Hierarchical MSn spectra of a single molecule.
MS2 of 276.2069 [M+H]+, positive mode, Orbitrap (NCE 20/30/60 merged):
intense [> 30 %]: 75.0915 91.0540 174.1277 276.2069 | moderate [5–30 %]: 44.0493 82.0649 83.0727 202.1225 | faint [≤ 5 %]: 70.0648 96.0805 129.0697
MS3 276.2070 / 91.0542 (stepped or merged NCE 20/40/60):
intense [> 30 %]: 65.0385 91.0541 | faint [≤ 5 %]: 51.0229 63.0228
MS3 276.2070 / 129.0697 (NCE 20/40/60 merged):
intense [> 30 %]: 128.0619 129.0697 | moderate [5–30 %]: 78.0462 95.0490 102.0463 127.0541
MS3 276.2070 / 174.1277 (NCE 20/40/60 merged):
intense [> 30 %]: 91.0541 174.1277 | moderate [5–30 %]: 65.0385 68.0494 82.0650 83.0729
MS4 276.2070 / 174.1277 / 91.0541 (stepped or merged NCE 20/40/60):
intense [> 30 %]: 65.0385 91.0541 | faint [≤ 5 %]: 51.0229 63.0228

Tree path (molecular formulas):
C16H26N3O+, minus C9H19N3O gives C7H7+
C16H26N3O+, minus C6H17N3O gives C10H9+
C16H26N3O+, minus C4H10N2O gives C12H16N+, minus C5H9N gives C7H7+
1. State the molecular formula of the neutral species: C16H25N3O
2. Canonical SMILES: CN(C)N(C)C(=O)C1(Cc2ccccc2)CCCNC1
